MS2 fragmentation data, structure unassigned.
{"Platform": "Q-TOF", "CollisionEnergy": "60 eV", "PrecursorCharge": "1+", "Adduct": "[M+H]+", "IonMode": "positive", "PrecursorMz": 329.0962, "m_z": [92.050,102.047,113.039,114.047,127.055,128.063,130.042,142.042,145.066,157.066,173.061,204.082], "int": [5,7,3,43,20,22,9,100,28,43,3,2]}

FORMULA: C17H16N2O3S
SMILES: COc1ccc2cc(S(=O)(=O)NCc3ccccn3)ccc2c1
NAME: 6-methoxy-N-[(pyridin-2-yl)methyl]naphthalene-2-sulfonamide
